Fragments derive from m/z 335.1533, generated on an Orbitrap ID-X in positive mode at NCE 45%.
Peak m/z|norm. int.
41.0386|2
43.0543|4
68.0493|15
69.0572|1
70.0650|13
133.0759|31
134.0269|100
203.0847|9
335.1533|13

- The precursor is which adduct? [M+H]+
- What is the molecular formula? C16H22N4O2S
- Molecular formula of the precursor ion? C16H23N4O2S+
- Marker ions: 70.0650 = pyrrolinium (proline/pyrrolidine immonium)
- Best-matching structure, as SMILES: Cc1nc2ccccc2n1C1CCN(S(=O)(=O)N2CCCC2)C1
